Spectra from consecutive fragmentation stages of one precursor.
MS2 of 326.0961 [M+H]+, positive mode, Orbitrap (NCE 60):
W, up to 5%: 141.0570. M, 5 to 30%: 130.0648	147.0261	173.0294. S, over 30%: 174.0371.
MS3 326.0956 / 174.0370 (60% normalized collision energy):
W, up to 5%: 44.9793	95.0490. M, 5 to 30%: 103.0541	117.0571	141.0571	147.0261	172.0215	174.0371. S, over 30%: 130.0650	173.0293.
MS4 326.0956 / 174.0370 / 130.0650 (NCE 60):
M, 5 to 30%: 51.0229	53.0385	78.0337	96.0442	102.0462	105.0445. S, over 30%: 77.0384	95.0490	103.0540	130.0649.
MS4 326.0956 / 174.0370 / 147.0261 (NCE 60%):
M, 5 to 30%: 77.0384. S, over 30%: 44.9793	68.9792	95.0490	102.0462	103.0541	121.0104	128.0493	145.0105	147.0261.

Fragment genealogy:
C17H16N3O2S+, minus C7H8N2O2 gives C10H8NS+, minus CS gives C9H8N+
C17H16N3O2S+, minus C7H8N2O2 gives C10H8NS+, minus CHN gives C9H7S+
Anyone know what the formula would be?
C17H15N3O2S
Canonical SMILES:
N(Cc1cccnc1-c1cccs1)C(=O)c1cc(C2CC2)on1
